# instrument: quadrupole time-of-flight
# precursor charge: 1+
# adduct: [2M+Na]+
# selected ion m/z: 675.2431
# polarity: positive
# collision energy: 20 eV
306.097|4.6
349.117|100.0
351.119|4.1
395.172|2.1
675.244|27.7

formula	C18H18N2O4
precursor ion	C36H36N4NaO8+
